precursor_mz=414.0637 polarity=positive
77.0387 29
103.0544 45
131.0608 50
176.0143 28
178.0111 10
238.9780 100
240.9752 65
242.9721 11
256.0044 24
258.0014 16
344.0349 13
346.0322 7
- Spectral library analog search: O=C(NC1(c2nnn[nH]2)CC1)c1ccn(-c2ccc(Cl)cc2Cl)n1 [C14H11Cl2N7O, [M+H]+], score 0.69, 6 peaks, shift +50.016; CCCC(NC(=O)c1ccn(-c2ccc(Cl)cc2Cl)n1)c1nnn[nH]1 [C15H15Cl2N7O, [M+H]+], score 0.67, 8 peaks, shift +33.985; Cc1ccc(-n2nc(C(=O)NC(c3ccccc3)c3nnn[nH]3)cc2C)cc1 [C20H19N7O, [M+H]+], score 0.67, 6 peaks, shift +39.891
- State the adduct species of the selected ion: [M+H]+
- Top-ranked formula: C18H13Cl2N7O
- Signature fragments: 77.0387 = phenyl
- What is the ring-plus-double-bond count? 15
- Assigned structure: O=C(NC(c1ccccc1)c1nn[nH]n1)c1ccn(-c2ccc(Cl)cc2Cl)n1
- Instrument: Bruker timsTOF Pro 2
- Collision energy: 20/40/60 eV combined
- CCS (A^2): 198.5
